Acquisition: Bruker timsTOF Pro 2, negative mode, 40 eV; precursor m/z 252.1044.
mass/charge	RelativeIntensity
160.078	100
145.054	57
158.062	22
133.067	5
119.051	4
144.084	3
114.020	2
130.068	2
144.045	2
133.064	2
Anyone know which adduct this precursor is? [M-H]-
Molecular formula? C13H16FNO3
What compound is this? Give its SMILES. CC(C)(C(=O)NC(C)C(=O)O)c1ccccc1F
